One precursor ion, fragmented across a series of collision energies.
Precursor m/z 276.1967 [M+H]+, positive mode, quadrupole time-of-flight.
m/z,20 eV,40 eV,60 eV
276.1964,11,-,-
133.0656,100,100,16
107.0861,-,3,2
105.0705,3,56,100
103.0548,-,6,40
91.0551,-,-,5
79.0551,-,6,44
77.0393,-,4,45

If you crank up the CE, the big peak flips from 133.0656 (C9H9O+) to 105.0705 (C8H9+).
1. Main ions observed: 133.0656 C9H9O+, 105.0705 C8H9+, 103.0548 C8H7+, 79.0551 C6H7+, 77.0393 C6H5+
2. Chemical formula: C17H25NO2
3. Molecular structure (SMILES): Cc1ccc(C(=O)NC(C)CCC2CCCO2)c(C)c1
